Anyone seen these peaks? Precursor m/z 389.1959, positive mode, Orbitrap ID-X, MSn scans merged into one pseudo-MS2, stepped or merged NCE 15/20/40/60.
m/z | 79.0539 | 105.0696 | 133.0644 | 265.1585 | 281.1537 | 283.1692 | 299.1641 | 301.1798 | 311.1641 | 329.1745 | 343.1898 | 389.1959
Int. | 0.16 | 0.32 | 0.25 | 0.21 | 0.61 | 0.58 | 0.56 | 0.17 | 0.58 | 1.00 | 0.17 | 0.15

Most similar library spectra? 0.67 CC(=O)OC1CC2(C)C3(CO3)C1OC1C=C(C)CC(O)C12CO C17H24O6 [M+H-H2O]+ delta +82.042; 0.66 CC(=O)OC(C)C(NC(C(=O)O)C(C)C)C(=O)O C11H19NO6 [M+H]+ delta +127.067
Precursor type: [M+H-H2O]+
Theoretical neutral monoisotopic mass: 406.1992
Formula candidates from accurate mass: C22H30O7 (+0.1 ppm), C13H32F2N6O2S2 (-1.1 ppm), C13H24F2N10O3 (-2.2 ppm), C15H33ClF2N4O2S (+2.7 ppm), C11H23F5N10O (+3.8 ppm); 51 CHNOPSFCl formulas within 5 ppm
Proposed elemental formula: C22H30O7
Can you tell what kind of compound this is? Lipids and lipid-like molecules / Prenol lipids
NP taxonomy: Terpenoids > Diterpenoids > Kaurane and Phyllocladane diterpenoids
Chemical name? Lasiokaurin
Give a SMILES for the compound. C=C1C(=O)C23C(O)C1CCC2C12COC3(O)C(O)C1C(C)(C)CCC2OC(C)=O
Taxa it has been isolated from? Isodon longitubus, Isodon rugosus, Isodon rubescens and others
